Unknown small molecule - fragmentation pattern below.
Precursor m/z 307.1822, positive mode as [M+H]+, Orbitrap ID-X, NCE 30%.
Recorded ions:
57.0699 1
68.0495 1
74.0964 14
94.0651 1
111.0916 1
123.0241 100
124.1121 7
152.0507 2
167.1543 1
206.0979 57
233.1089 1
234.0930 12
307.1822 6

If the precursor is [M+H]+, then M = 307.1822 - 1.0073 = 306.1749 Da.
We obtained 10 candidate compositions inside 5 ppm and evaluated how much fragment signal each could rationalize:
C10H23FN8S -0.4 ppm, 19%
C17H23FN2O2 +1.9 ppm, 100%
C14H24F2N2O3 -1.9 ppm, 13%
C7H21F3N8O2 +3.2 ppm, 43%
C12H24ClFN6 +4.6 ppm, 94%
C17H23FN2O2 explains the most fragment signal, so it is taken as the formula (+1.9 ppm, 7 rings plus double bonds).
Fragment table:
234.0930 C13H13FNO2+, loss of C4H11N
206.0979 C12H13FNO+, loss of C5H11NO
124.1121 C8H14N+, loss of C9H10FNO2
123.0241 C7H4FO+, loss of C10H20N2O
74.0964 C4H12N+, loss of C13H12FNO2
The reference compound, CCCCNC(=O)C1CCN(C(=O)c2ccccc2F)CC1, has the formula C17H23FN2O2.
Positional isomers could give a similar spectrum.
